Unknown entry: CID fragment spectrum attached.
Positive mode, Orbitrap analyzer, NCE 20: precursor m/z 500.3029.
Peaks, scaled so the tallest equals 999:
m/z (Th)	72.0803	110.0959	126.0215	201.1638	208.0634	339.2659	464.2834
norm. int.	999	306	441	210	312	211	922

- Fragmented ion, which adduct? [M+H]+
- Based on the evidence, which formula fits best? C26H45NO6S
- What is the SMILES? CC(CCC(=O)NCCS(=O)(=O)O)C1CCC2C3C(O)CC4CC(O)CCC4(C)C3CCC12C
- Source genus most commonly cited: Homo
